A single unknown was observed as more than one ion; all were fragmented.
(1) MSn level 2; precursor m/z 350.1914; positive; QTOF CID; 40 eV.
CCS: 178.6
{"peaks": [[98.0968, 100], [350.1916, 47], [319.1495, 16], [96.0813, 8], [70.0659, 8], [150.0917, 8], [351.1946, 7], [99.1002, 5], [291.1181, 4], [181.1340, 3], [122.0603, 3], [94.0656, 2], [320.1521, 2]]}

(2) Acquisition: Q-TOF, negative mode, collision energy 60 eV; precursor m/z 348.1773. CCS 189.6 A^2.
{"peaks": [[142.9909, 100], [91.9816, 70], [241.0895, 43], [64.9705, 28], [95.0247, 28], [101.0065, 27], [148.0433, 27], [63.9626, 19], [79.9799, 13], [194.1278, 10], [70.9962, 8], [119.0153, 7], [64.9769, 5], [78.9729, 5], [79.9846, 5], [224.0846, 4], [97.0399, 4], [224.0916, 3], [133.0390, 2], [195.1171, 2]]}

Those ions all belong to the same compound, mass 349.1841 from 350.1914 as [M+H]+; 349.1846 from 348.1773 as [M-H]-.
1. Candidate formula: C15H28FN3O3S
2. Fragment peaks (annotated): from the [M-H]- precursor, 148.0433 C5H10NO2S-; 101.0065 C4H5OS-; 95.0247 C4H3N2O-; 91.9816 CH2NO2S-; 64.9705 HO2S-
3. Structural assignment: CN1CCC(N2CC(NS(=O)(=O)CC(C)(C)CF)CC2=O)CC1
